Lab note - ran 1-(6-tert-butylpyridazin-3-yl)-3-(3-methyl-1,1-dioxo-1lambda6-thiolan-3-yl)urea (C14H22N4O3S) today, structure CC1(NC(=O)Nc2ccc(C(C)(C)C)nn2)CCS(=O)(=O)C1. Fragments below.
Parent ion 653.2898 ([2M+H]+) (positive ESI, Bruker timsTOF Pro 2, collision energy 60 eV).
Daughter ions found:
**+++, over 30%** 178.098 [C9H12N3O+]
**++, 5 to 30%** 152.123, 152.119 [C8H14N3+], 149.062
**+, up to 5%** 327.147 [C14H23N4O3S+]
Ion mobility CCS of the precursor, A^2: 256.4
